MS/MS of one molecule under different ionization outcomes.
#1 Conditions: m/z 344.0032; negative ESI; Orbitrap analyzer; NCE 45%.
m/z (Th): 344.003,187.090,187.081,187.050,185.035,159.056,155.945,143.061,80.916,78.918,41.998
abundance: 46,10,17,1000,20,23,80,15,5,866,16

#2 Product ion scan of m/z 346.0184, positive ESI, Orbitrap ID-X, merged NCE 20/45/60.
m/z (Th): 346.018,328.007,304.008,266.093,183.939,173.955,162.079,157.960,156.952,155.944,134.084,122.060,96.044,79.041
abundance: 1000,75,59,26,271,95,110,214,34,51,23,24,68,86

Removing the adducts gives 345.0105 from 344.0032 as [M-H]-, 345.0111 from 346.0184 as [M+H]+.
Formula: C15H12BrN3O2. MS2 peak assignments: from the [M-H]- precursor, 187.050 C10H7N2O2-; 155.945 C5H3BrN-; 78.918 Br-. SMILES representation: O=C1CCc2cc(NC(=O)c3cncc(Br)c3)ccc2N1. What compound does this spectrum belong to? 5-BROMO-N-(2-OXO-1,2,3,4-TETRAHYDROQUINOLIN-6-YL)PYRIDINE-3-CARBOXAMIDE.
